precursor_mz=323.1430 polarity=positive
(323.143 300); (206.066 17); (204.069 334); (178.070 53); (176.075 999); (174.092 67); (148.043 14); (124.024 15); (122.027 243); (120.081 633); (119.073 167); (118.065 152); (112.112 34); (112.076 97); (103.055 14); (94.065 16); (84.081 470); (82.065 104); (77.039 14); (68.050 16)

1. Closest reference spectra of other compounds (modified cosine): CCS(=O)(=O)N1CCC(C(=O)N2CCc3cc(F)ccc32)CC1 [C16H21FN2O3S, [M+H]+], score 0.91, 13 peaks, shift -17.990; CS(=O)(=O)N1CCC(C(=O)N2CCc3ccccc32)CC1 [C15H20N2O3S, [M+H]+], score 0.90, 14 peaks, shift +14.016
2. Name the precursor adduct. [M+H]+
3. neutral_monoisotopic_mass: 322.1351
4. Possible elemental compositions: C24H18O (-0.1 ppm), C16H22N2O3S (+1.9 ppm), C14H21F3N2OS (+9.5 ppm); 44 CHNOPSFCl formulas within 10 ppm
5. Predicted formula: C16H22N2O3S
6. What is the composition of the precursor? C16H23N2O3S+
7. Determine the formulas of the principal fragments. 176.075 C7H14NO2S+; 120.081 C8H10N+; 84.081 C5H10N+
8. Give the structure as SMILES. CCS(=O)(=O)N1CCC(C(=O)N2CCc3ccccc32)CC1
9. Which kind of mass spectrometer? Bruker timsTOF Pro 2
10. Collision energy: 20/40/60 eV combined
11. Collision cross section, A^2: 172.5
